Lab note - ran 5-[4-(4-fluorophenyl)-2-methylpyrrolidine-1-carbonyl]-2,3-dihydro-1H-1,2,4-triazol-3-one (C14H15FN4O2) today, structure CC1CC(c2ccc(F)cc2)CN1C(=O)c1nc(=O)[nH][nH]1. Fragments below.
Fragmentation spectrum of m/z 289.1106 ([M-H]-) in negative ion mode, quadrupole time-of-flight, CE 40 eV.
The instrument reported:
strong (>30%): 289.1100 176.0512 121.0458 84.0209
medium (5-30%): 246.1037 176.0874 174.0727 161.0764 160.0558 149.0769 146.0406 141.0703 95.0312 81.9930
weak (<5%): 188.0526 167.0561 156.0831 149.0401 128.0505 111.0051
Ion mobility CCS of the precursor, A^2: 173.1
